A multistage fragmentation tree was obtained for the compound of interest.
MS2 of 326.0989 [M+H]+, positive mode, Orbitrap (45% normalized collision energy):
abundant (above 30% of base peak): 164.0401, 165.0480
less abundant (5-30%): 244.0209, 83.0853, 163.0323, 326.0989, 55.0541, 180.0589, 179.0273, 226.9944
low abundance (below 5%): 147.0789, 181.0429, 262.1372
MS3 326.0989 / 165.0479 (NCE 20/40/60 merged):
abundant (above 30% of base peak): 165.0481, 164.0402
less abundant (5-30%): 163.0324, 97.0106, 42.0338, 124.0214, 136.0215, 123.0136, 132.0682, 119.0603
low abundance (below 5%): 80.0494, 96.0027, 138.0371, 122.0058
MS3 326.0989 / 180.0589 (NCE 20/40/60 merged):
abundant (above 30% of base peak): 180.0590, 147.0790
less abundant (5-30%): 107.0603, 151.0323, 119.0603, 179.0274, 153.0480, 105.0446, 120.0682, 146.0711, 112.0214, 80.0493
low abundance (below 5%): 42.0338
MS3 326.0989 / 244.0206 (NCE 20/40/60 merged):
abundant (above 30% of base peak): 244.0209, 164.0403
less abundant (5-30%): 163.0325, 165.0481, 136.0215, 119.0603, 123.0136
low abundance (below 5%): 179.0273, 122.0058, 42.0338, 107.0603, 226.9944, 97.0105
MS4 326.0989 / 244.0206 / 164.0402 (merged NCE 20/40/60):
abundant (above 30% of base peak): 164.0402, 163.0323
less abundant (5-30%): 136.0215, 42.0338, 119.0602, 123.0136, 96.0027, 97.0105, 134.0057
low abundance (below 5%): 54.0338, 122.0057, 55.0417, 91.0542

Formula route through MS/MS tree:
C14H20N3O2S2+, minus C6H11NO2S gives C8H9N2S+
C14H20N3O2S2+, minus C6H10 gives C8H10N3O2S2+, minus H2NO2S gives C8H8N2S+
formula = C14H19N3O2S2
smiles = c1sc(S(=O)(=O)NC2CCCCC2)cc1-c1ccnn1C
name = N-CYCLOHEXYL-4-(1-METHYL-1H-PYRAZOL-5-YL)THIOPHENE-2-SULFONAMIDE
